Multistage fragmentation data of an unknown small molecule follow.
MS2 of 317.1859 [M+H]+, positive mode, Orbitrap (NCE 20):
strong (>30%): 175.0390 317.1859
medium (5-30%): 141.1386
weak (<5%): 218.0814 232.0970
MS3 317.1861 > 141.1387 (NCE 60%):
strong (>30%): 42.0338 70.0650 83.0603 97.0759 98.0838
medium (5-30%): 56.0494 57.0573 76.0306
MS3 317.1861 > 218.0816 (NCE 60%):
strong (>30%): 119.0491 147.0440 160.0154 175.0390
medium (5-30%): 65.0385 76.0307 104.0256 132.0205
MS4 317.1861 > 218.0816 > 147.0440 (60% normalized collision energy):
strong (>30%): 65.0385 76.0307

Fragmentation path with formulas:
C18H25N2O3+ -(C10H8O3)-> C8H17N2+
C18H25N2O3+ -(C6H13N)-> C12H12NO3+ -(C3H5NO)-> C9H7O2+
{"formula": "C18H24N2O3", "smiles": "COc1ccc2occ(C(=O)N3CCN(C)CC3C(C)C)c2c1"}
